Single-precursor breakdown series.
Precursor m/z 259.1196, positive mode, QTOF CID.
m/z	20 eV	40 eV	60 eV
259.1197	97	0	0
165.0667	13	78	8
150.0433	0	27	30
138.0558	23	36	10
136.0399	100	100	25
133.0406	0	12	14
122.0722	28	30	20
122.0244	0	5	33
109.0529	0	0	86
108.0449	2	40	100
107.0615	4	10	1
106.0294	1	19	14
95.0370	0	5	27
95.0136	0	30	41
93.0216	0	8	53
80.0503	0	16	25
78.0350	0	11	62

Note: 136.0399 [C7H6NO2+] is the top peak at low CE, replaced by 108.0449 [C6H6NO+] once the energy is high.
1. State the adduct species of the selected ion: [M+H]+
2. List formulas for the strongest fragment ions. 165.0667 C8H9N2O2+, 150.0433 C7H6N2O2+, 138.0558 C7H8NO2+, 136.0399 C7H6NO2+, 133.0406 C7H5N2O+, 122.0722 C6H8N3+, 122.0244 C6H4NO2+, 108.0449 C6H6NO+
3. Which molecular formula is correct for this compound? C13H14N4O2
4. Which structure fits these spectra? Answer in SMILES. COc1ccc(C(=O)N2CCc3[nH]ncc3C2)cn1
